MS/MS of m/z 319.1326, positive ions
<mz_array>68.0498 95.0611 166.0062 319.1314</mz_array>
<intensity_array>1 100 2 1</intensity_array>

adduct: [M+H]+
formula: C16H19ClN4O
fragments: 95.0611 C5H7N2+
rdbe: 9
groups: amide; aniline nitrogen; benzene ring; pyrrolidine; imidazole; aryl chloride
smiles: Cn1cncc1CNc1ccc(Cl)cc1C(=O)N1CCCC1
instrument: Bruker timsTOF Pro 2
collision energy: stepped 20/40/60 eV
ccs: 177.0
